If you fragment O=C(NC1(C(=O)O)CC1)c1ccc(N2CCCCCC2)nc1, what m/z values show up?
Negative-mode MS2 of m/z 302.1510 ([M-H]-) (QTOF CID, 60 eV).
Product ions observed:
pk 76.0192 0.51 [C5H2N-]
pk 82.0292 0.05 [C4H4NO-]
pk 116.0501 0.04 [C8H6N-]
pk 131.0335 0.03
pk 131.0371 0.02 [C8H5NO-]
pk 159.0567 0.05 [C9H7N2O-]
pk 172.0528 0.09 [C9H6N3O-]
pk 175.1236 1.00 [C11H15N2-]
pk 182.0731 0.06 [C11H8N3-]
pk 215.1179 0.04 [C13H15N2O-]
CCS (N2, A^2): 196.9
